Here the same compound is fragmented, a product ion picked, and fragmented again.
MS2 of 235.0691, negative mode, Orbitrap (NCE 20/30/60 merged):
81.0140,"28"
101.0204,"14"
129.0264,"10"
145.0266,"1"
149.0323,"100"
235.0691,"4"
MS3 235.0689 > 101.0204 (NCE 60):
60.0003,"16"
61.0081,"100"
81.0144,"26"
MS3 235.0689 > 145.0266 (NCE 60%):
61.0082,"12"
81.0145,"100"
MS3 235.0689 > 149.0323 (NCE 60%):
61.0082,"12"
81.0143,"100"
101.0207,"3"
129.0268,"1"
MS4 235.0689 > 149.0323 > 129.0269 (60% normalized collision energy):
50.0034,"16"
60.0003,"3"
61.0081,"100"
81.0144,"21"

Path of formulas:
C9H10F3N2O2- -(C4H6O2)-> C5H4F3N2- -(FH)-> C5H3F2N2-
ADDUCT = [M-H]-
FORMULA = C9H11F3N2O2
SMILES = FC(F)(F)c1cc(C)n(CC(C)C(=O)O)n1
